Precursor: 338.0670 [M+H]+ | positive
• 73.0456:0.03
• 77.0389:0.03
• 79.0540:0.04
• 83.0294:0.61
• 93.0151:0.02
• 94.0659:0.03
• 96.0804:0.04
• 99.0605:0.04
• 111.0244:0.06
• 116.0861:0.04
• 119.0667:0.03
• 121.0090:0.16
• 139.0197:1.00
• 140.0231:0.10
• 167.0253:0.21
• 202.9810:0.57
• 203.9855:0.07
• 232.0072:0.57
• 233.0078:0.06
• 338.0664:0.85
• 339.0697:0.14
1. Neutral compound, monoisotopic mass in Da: 337.0596
2. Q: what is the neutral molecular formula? C13H14F3NO4S
3. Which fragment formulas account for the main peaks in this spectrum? 232.0072 C8H7FNO4S+; 202.9810 C7H4FO4S+; 116.0861 C6H11FN+; 111.0244 C6H4FO+; 99.0605 C6H8F+; 96.0804 C6H10N+; 83.0294 C5H4F+; 79.0540 C6H7+
4. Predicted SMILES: CC1(CC(F)F)CN(S(=O)(=O)c2ccc(C(=O)O)c(F)c2)C1
5. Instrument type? Bruker timsTOF Pro 2
6. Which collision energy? stepped 20/40/60 eV
7. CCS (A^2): 168.0
